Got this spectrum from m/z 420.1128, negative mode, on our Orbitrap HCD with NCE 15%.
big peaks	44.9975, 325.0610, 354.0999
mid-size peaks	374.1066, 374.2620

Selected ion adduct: [M+HCOO]-
Top-ranked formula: C19H19ClFN3O2
Top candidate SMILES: CCOc1cc2ncnc(NCc3c(F)cccc3Cl)c2cc1OCC
Compound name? N-(2-chloro-6-fluorobenzyl)-6,7-diethoxyquinazolin-4-amine
